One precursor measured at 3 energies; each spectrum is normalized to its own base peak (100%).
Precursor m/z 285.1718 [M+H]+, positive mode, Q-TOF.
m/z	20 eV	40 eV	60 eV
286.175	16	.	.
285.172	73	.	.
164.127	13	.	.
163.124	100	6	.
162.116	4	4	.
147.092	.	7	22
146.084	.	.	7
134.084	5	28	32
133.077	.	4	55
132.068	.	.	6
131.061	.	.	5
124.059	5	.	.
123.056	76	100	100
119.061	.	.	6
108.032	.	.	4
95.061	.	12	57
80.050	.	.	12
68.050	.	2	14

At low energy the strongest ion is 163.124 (C10H15N2+), but at high energy 123.056 (C6H7N2O+) outgrows it.
Main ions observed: 163.124 C10H15N2+; 147.092 C9H11N2+; 134.084 C8H10N2+; 133.077 C8H9N2+; 123.056 C6H7N2O+; 95.061 C5H7N2+; 80.050 C5H6N+; 68.050 C4H6N+
Which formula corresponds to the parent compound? C16H20N4O
Resolved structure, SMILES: CCc1nc(C(=O)N2CCN(CC)c3ccccc32)c[nH]1
